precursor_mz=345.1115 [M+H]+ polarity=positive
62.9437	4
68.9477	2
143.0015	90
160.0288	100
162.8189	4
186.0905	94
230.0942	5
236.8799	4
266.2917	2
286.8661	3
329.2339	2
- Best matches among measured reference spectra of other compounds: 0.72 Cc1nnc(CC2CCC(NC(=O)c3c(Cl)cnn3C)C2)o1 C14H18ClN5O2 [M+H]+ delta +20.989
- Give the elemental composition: C17H17ClN4O2
- Exercise: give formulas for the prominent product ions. 186.0905 C12H12NO+, 160.0288 C5H7ClN3O+, 143.0015 C5H4ClN2O+
- What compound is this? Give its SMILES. C1CC(NC(=O)c2nn(C)cc2Cl)(c2cccc(C#N)c2)CCO1
- MS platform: Bruker timsTOF Pro 2
- Which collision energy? 20 eV
- Collision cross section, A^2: 244.9
